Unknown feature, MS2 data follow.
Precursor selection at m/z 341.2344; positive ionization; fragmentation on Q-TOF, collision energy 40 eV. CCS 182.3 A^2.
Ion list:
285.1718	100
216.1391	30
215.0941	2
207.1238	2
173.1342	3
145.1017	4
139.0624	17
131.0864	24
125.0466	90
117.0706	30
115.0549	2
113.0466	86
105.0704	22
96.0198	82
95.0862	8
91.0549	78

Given [M+H]+, one obtains M = 341.2344 - 1.0073 = 340.2271 Da.
Neutral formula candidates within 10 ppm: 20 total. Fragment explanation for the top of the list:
C17H29FN4O2 -1.0 ppm, 77%
C20H28N4O +2.4 ppm, 100%
C13H25FN10 +6.9 ppm, 47%
C17H32N4OS -7.5 ppm, 77%
The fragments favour C20H28N4O (+2.4 ppm; RDBE 9).
Assigned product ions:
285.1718 C16H21N4O+, loss of butene (C4H8)
125.0466 C4H5N4O+, loss of C16H24
117.0706 C9H9+, loss of C11H20N4O
96.0198 C3H2N3O+, loss of C17H27N
91.0549 C7H7+, loss of C13H22N4O; benzyl/tropylium
Substructures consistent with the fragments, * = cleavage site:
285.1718 *n1cnc(C(=O)N2CCC(C)(C)C(c3ccccc3)C2)n1
96.0198 *C(=O)c1ncn(*)n1
91.0549 *C(*)c1ccccc1
Best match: CC1(C)CCN(C(=O)c2ncn(C(C)(C)C)n2)CC1c1ccccc1 [C20H28N4O]
The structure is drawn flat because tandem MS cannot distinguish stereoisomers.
